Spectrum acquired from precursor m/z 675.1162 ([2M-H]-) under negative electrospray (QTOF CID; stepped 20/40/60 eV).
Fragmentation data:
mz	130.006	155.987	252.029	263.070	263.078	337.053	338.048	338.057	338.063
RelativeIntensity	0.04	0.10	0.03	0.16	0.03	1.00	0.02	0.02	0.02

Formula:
C14H15ClN4O2S
Give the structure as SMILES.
O=C(CSc1n[nH]c(=O)[nH]1)NC1CC(c2cccc(Cl)c2)C1
Compound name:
N-[3-(3-chlorophenyl)cyclobutyl]-2-[(5-oxo-4,5-dihydro-1H-1,2,4-triazol-3-yl)sulfanyl]acetamide
